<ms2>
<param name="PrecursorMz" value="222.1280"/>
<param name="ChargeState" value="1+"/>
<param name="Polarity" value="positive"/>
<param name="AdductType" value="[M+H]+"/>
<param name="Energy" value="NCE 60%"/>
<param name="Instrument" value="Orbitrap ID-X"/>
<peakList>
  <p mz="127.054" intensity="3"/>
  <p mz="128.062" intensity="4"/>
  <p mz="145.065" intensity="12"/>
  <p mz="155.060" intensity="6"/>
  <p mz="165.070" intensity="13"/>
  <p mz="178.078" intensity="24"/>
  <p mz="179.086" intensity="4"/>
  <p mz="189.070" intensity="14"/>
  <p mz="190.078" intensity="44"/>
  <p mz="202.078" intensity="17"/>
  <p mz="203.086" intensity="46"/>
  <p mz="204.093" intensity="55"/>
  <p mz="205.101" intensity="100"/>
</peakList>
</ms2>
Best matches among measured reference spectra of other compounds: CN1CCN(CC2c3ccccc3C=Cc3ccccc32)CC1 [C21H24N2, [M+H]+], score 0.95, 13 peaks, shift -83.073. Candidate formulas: C16H15N (+1.2 ppm), C6H13F2N7 (+3.0 ppm), C13H16FNO (-3.9 ppm), C8H19N3O2S (+4.2 ppm). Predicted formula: C16H15N. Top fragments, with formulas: 205.101 C16H13+; 204.093 C16H12+; 190.078 C15H10+. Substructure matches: secondary amine; benzene ring. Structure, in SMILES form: CC12NC(Cc3ccccc31)c1ccccc12.
